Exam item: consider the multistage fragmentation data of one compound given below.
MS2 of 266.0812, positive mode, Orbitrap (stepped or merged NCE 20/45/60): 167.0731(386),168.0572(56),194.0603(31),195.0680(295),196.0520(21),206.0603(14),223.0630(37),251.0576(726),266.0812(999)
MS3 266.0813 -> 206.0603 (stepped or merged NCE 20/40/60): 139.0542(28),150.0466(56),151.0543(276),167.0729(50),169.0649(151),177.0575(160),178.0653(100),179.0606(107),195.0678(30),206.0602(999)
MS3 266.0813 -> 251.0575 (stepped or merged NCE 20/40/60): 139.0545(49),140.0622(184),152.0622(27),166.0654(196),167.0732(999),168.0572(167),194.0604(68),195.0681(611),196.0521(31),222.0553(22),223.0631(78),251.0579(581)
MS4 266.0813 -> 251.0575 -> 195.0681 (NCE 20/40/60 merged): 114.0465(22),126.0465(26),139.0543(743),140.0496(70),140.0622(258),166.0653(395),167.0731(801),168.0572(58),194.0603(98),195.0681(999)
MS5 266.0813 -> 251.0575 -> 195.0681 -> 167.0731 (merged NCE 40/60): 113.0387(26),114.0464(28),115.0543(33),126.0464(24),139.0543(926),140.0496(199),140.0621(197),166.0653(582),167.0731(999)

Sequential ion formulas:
C16H12NO3+ -(C2H4O2)-> C14H8NO+
C16H12NO3+ -(CH3)-> C15H9NO3+ -(C2O2)-> C13H9NO+ -(CO)-> C12H9N+
Question: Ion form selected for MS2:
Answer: [M+H]+
Question: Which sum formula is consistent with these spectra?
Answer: C16H11NO3
Question: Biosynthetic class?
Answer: Alkaloids > Tyrosine alkaloids
Question: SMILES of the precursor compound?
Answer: COc1cc2c3c(cc4ccccc4c3c1O)NC2=O
Question: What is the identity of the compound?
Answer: Piperolactam A
